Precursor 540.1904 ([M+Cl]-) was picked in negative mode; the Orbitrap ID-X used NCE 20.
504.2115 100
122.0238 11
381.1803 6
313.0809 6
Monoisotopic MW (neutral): 505.2213. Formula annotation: C28H31N3O6. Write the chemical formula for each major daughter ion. 504.2115 C28H30N3O6-. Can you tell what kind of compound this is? Organoheterocyclic compounds > Piperidines > Benzylpiperidines. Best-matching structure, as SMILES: COC(=O)C1=C(C)NC(C)=C(C(=O)OC2CCCN(Cc3ccccc3)C2)C1c1cccc([N+](=O)[O-])c1. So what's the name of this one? Benidipine.
